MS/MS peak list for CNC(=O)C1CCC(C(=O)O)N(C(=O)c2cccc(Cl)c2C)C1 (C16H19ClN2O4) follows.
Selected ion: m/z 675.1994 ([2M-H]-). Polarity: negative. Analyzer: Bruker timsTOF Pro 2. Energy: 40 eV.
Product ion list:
abundant (over 30%) at m/z 337.0954.
less abundant (5 to 30%) at m/z 293.1065.
low abundance (up to 5%) at m/z 168.0216.
Collision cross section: 254.8
